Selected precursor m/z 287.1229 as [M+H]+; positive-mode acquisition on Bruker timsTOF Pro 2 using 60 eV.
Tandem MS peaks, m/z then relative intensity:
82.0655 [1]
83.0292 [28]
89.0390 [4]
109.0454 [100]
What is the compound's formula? C13H19FN2O2S
Best-matching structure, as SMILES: c1ccc(CN2CCC(NS(C)(=O)=O)CC2)c(F)c1
Any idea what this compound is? N-{1-[(2-fluorophenyl)methyl]piperidin-4-yl}methanesulfonamide
